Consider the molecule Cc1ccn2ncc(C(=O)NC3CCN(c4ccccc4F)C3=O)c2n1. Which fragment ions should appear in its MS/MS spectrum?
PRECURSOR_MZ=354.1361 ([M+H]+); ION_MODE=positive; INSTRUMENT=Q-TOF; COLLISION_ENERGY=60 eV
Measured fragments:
78.0344; 0.04 | 105.0450; 0.19 |
132.0563; 0.21 | 160.0510; 1.00
Collision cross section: 180.8
